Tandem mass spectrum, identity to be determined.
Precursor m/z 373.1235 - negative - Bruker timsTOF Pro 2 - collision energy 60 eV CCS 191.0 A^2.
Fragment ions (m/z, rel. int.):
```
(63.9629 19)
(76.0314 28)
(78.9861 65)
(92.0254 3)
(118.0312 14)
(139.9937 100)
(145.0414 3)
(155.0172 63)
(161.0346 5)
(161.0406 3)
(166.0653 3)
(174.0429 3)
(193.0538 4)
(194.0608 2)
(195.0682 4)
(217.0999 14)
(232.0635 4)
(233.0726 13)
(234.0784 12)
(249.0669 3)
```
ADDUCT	[M-H]-
NEUTRAL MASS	374.1300
FORMULA	C19H22N2O4S
GROUPS	amide, benzene ring
SMILES	CC(C)CNC(=O)c1ccccc1NC(=O)c1ccc(S(C)(=O)=O)cc1
